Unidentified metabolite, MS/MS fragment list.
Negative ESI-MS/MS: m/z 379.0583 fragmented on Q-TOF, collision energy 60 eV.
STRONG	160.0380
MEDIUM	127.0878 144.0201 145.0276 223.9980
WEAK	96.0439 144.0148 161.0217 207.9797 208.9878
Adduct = [M-H]-
Formula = C14H15F3N2O5S
Groups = carboxylic acid; lactam; sulfonamide; benzene ring; trifluoromethyl
Smiles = CC1(CNS(=O)(=O)c2ccc(C(=O)O)c(C(F)(F)F)c2)CCC(=O)N1
